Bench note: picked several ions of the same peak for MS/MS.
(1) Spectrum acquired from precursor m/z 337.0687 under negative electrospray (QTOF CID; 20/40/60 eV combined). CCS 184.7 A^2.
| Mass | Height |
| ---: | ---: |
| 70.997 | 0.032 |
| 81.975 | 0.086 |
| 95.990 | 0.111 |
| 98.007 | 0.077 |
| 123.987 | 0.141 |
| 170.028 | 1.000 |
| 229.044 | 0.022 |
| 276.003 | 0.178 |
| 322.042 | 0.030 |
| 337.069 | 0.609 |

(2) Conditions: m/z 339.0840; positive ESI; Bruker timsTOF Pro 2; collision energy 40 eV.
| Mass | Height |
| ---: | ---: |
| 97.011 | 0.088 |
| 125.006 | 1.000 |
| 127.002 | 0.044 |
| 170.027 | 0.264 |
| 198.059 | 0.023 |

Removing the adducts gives 338.0760 from 337.0687 as [M-H]-; 338.0767 from 339.0840 as [M+H]+.
What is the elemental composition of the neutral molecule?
C15H18N2O3S2
Annotate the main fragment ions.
from the [M+H]+ precursor, 170.027 C7H8NO2S+, 125.006 C6H5OS+, 97.011 C5H5S+
Give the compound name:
ethyl 4-methyl-2-{1-[(4-methylthiophen-3-yl)formamido]ethyl}-1,3-thiazole-5-carboxylate
Q: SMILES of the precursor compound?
CCOC(=O)c1sc(C(C)NC(=O)c2cscc2C)nc1C
